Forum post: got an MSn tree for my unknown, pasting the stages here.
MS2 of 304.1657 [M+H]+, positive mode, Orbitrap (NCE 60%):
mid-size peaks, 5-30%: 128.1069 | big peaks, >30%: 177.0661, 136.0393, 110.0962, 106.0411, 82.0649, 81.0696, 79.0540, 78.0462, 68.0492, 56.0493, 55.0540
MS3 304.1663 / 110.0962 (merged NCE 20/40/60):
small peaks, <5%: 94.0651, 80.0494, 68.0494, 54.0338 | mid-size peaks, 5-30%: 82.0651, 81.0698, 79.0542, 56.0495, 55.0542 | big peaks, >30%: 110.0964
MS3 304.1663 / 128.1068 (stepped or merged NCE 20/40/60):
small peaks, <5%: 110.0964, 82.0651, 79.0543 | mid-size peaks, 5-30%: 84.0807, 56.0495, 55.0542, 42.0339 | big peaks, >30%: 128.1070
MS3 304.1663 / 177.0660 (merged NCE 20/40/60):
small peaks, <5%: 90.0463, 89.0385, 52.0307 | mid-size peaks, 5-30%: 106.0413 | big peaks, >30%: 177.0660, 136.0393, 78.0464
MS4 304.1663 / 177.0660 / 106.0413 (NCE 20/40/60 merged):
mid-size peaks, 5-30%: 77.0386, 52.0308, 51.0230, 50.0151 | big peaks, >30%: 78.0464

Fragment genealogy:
C16H22N3O3+, minus C9H10N2O3 gives C7H12N+
C16H22N3O3+, minus C7H13NO gives C9H9N2O2+, minus C2H3N2O gives C7H6O+
Q: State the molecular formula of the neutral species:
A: C16H21N3O3
Q: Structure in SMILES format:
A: CN(C(=O)Cc1ccc([N+](=O)[O-])cc1)C1CN2CCC1CC2
